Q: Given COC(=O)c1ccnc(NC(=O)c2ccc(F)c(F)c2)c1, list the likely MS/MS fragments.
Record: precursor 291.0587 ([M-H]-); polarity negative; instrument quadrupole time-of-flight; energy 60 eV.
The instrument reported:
+++ [>30%] at m/z 93.014 [C6H2F-] 73.008 [C6H-].
++ [5-30%] at m/z 113.025 113.020 [C6H3F2-] 91.030 [C5H3N2-].
+ [<5%] at m/z 242.031 [C13H4F2N2O-] 177.025.
Ion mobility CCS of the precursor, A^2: 165.2
